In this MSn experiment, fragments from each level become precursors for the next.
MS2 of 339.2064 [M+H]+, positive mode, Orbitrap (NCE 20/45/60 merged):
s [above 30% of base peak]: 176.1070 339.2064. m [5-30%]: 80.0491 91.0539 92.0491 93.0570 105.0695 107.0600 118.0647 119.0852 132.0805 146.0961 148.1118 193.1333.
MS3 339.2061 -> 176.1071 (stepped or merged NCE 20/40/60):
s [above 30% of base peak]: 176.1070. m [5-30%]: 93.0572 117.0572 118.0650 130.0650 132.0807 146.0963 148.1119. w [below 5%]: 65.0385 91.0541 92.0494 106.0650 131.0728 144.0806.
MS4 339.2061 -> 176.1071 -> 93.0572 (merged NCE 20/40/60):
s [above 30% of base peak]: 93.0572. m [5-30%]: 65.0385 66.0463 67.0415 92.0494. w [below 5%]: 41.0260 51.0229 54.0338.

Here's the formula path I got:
C21H27N2O2+ -(C10H13NO)-> C11H14NO+ -(C5H7O)-> C6H7N+
FORMULA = C21H26N2O2
SMILES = Cc1ccccc1CCC(=O)NC(c1cccnc1)C1CCOCC1
